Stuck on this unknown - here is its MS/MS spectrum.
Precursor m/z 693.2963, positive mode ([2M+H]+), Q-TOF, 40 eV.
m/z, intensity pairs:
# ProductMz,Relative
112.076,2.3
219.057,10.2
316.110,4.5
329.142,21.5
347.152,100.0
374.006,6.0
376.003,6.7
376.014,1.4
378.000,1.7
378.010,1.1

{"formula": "C17H19FN4O3", "smiles": "Cc1ccc(F)c(-n2cc(O)c(C(=O)NC3CCC(=O)N(C)C3)n2)c1"}
